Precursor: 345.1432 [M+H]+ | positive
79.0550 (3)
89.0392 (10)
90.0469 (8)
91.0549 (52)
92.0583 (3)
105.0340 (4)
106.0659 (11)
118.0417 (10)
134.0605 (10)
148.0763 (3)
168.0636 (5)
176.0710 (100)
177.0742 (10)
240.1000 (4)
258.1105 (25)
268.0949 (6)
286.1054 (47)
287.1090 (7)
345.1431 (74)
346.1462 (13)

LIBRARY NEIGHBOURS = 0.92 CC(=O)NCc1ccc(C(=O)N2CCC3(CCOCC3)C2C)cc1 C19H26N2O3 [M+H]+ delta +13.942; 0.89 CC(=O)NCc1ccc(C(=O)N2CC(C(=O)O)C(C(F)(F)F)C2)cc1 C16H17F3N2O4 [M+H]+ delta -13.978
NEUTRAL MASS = 344.1348
CANDIDATE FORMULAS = C11H25FN4O3S2 (+2.1 ppm), C16H19F3N2O3 (+3.3 ppm), C21H19F3O (-8.4 ppm); 71 CHNOPSFCl formulas within 10 ppm
FORMULA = C16H19F3N2O3
FRAGMENTS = 286.1054 C14H15F3NO2+, 258.1105 C13H15F3NO+, 176.0710 C10H10NO2+, 134.0605 C8H8NO+, 89.0392 C4H6FO+
DIAGNOSTIC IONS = 105.0340 = benzoyl
GROUPS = amide; alcohol; benzene ring; piperidine; trifluoromethyl
SMILES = c1(C(=O)N2CCCC(O)(C(F)(F)F)C2)ccc(CNC(C)=O)cc1
INSTRUMENT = Bruker timsTOF Pro 2
COLLISION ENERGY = stepped 20/40/60 eV
